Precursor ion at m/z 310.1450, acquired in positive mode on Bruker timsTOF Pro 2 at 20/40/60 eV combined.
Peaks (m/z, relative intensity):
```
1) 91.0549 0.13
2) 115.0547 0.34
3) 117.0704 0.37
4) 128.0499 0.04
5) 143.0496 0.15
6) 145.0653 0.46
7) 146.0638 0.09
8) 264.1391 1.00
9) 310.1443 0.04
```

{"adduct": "[M+H]+", "neutral_mass": "309.1365", "precursor_ion": "C19H20NO3+", "fragments": "264.1391 C18H18NO+; 145.0653 C10H9O+; 143.0496 C10H7O+; 128.0499 C9H6N+; 117.0704 C9H9+; 115.0547 C9H7+; 91.0549 C7H7+", "neutral_losses": "CH2O2 (formic acid (or H2O + CO)) to 264.1391", "diagnostic_ions": "91.0549 = benzyl/tropylium", "formula": "C19H19NO3", "smiles": "CC(C(=O)O)c1cccc(NC(=O)c2cccc3c2CCC3)c1"}
